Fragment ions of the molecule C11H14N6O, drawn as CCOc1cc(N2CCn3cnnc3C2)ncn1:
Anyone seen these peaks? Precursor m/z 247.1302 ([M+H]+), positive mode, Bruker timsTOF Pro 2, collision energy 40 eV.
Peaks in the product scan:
**above 30% of base peak** 82.041 [C3H4N3+]; 138.067 [C6H8N3O+]; 150.067 [C7H8N3O+]; 165.078
**5-30%** 94.029 [C5H4NO+]; 95.025 [C4H3N2O+]; 122.035 [C5H4N3O+]; 136.051 [C6H6N3O+]; 174.078; 178.098 [C9H12N3O+]; 202.074 [C9H8N5O+]
